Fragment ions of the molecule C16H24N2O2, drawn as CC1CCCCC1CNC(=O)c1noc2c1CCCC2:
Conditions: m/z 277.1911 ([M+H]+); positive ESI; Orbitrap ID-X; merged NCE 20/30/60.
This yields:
mass/charge | 41.0385 | 55.0541 | 67.0540 | 69.0698 | 72.0805 | 79.0540 | 94.0650 | 95.0489 | 111.1169 | 122.0601 | 124.0757 | 150.0552 | 167.0817 | 277.1915
Rel. Int. | 12 | 17 | 6 | 78 | 9 | 6 | 3 | 4 | 11 | 7 | 4 | 4 | 81 | 100
ion | C3H5+ | C4H7+ | C5H7+ | C5H9+ | C4H10N+ | C6H7+ | C6H8N+ | C6H7O+ | C8H15+ | C7H8NO+ | C7H10NO+ | C8H8NO2+ | C8H11N2O2+ | C16H25N2O2+
